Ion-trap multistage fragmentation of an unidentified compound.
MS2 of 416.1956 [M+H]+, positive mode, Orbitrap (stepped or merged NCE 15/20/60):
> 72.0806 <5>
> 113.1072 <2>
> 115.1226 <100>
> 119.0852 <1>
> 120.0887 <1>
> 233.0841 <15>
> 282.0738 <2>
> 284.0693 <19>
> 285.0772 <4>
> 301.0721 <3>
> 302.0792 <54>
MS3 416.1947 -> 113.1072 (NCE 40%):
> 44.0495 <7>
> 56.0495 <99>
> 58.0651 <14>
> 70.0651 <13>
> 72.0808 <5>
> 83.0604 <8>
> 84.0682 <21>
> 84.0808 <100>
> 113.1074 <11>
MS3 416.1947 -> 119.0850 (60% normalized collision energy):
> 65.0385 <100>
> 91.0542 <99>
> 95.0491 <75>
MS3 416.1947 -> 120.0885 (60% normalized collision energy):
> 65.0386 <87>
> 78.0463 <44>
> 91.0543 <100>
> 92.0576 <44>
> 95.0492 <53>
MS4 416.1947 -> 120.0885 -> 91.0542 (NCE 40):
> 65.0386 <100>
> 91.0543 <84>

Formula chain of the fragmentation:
C23H25F3N3O+ -(C17H12F3NO)-> C6H13N2+
{"formula": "C23H24F3N3O", "smiles": "c1(C(c2ccc3cccnc3c2O)N2CCN(CC)CC2)ccc(C(F)(F)F)cc1"}
